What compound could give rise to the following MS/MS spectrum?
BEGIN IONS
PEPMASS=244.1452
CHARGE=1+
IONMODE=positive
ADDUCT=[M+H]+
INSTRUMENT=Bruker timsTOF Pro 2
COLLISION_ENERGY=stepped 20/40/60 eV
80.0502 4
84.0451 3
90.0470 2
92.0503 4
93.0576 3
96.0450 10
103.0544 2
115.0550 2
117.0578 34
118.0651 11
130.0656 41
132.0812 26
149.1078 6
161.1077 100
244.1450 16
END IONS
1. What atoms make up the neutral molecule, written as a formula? C14H17N3O
2. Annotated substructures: tertiary amine; pyridine; pyrrolidine
3. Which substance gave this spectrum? 3-{1-[(5-methyl-1,3-oxazol-2-yl)methyl]pyrrolidin-2-yl}pyridine
4. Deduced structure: Cc1cnc(CN2CCCC2c2cccnc2)o1
